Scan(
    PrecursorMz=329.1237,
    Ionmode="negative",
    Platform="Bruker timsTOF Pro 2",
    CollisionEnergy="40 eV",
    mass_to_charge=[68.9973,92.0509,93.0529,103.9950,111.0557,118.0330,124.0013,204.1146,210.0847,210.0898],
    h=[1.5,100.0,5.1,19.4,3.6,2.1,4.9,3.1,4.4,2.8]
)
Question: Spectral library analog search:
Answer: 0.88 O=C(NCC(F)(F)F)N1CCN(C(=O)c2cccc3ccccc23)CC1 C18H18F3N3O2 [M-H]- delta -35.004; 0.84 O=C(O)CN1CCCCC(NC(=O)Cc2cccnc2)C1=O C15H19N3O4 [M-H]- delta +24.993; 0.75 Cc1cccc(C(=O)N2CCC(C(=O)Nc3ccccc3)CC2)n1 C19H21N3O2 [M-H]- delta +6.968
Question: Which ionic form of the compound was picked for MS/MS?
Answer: [M-H]-
Question: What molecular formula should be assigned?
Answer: C14H17F3N4O2
Question: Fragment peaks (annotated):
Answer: 124.0013 C3HF3NO-, 103.9950 C3F2NO-, 92.0509 C6H6N-
Question: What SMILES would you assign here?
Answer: O=C(Cc1ccccn1)N1CCN(C(=O)NCC(F)(F)F)CC1
Question: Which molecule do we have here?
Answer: 4-[2-(pyridin-2-yl)acetyl]-N-(2,2,2-trifluoroethyl)piperazine-1-carboxamide
